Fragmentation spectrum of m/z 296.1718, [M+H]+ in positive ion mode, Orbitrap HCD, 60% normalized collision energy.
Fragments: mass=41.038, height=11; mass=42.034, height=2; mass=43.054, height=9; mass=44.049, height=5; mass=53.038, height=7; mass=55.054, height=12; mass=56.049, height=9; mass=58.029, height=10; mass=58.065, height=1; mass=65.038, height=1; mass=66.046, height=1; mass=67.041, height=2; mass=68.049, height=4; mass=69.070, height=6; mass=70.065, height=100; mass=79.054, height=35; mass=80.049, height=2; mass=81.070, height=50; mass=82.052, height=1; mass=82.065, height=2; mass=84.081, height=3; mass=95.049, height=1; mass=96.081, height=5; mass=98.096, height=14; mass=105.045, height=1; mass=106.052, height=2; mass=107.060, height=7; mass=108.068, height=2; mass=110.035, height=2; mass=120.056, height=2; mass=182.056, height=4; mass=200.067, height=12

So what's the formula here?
C13H21N5O3
Which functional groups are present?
amide, primary amine, nitro, pyrrolidine, pyrazole
Compound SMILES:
CCCc1[nH]nc(C(=O)N2CC(CN)CC2C)c1[N+](=O)[O-]
